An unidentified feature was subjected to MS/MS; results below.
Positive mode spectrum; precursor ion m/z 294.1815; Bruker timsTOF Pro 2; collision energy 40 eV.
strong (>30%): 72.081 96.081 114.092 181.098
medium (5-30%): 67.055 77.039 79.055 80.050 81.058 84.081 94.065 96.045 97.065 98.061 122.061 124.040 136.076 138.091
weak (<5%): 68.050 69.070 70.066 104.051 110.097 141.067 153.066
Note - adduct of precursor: [M+H]+
If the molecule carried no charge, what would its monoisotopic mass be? 293.1739
Which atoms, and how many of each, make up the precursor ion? C15H24N3O3+
Major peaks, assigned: 181.098 C9H13N2O2+, 114.092 C6H12NO+, 96.081 C6H10N+, 79.055 C6H7+, 72.081 C4H10N+
Which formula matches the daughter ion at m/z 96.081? C6H10N+
Predicted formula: C15H23N3O3
Which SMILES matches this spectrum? C=CC1OCCC1NC(=O)NCC1CC(=O)N(C2CC2)C1
Name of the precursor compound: rac-1-[(1-cyclopropyl-5-oxopyrrolidin-3-yl)methyl]-3-[(2R,3S)-2-ethenyloxolan-3-yl]urea
